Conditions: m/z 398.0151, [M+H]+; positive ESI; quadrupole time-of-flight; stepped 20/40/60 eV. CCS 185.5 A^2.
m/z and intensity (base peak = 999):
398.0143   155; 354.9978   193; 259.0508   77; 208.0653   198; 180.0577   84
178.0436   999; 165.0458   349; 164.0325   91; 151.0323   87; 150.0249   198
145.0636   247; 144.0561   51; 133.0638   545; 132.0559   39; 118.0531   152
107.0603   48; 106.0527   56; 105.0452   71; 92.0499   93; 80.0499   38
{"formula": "C14H12ClN5O3S2", "fragments": "208.0653 C8H10N5S+, 92.0499 C6H6N+", "smiles": "CSc1nnnn1-c1cccc(NS(=O)(=O)c2cccc(Cl)c2O)c1"}
